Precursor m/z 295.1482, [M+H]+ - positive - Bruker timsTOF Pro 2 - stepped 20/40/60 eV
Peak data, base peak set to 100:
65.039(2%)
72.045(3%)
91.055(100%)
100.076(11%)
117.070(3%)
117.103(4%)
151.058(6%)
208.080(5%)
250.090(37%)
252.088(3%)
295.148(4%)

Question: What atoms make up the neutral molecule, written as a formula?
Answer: C15H22N2O2S
Question: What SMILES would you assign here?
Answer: CC(SCc1ccccc1)C(=O)NCCC(=O)N(C)C
